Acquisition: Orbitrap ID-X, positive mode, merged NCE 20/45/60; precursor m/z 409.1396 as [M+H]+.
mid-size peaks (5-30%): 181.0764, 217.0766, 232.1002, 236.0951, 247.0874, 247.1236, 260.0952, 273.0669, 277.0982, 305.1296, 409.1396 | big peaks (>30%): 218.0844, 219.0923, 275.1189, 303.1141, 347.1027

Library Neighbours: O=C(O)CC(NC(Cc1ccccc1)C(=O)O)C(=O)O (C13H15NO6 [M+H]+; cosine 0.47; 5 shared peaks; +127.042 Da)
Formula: C22H20N2O6
Smiles: CCC1(O)C(=O)OCc2c1cc1n(c2=O)C(OCCO)c2cc3ccccc3nc2-1
